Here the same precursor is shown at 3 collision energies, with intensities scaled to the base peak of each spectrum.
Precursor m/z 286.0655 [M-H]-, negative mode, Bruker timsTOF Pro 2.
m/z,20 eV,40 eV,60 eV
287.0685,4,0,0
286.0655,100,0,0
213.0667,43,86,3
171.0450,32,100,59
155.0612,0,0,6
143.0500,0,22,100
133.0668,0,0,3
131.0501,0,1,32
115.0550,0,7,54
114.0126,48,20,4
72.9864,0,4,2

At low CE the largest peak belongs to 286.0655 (C14H12N3O2S-); by high CE, 143.0500 (C10H7O-) is largest.
Fragments	171.0450 C11H7O2-, 143.0500 C10H7O-, 131.0501 C9H7O-, 115.0550 C9H7-, 114.0126 C3H4N3S-
Formula	C14H13N3O2S
Smiles	Cc1ccc2occ(CC(=O)Nc3nnc(C)s3)c2c1
